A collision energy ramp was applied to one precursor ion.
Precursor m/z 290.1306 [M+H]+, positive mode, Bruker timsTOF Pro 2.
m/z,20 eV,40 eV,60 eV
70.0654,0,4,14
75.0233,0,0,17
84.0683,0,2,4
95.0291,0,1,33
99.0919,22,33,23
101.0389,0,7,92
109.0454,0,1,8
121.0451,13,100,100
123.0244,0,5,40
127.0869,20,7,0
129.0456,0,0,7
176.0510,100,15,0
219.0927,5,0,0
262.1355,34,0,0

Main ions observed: 262.1355 C14H17FN3O+, 176.0510 C10H7FNO+, 127.0869 C6H11N2O+, 99.0919 C5H11N2+, 95.0291 C6H4F+, 75.0233 C6H3+, 70.0654 C4H8N+. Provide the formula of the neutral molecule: C15H16FN3O2. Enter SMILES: CC1C(=O)NCCN1Cc1ncc(-c2cccc(F)c2)o1. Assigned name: 4-{[5-(3-fluorophenyl)-1,3-oxazol-2-yl]methyl}-3-methylpiperazin-2-one.
